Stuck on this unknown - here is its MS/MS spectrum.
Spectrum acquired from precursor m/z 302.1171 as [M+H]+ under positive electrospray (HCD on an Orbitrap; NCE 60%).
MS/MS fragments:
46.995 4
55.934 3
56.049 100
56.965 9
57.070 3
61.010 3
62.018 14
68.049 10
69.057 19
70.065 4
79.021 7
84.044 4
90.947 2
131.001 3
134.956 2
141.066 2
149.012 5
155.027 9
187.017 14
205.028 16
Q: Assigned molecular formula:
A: C12H19N3O4S
Q: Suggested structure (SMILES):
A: CCOC(=O)c1c(S(=O)(=O)N2CCCC2)nn(C)c1C
